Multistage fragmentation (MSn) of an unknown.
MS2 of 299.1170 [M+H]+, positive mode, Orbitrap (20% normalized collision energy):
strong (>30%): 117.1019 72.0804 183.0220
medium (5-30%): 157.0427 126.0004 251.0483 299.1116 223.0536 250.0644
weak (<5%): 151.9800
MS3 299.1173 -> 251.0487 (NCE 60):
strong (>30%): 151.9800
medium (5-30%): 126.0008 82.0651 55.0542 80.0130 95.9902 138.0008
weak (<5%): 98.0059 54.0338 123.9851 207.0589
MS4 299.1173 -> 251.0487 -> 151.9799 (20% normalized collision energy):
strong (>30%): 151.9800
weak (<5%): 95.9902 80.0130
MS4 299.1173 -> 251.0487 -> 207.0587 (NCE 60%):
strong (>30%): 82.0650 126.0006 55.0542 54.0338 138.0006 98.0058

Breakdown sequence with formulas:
C12H19N4O3S+ -(CH8N2)-> C11H11N2O3S+ -(C5H9NO)-> C6H2NO2S+
C12H19N4O3S+ -(CH8N2)-> C11H11N2O3S+ -(CO2)-> C10H11N2OS+
- Top-ranked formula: C12H18N4O3S
- Suggested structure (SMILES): CNC(=O)c1ccsc1NC(=O)NC(C(N)=O)C(C)C
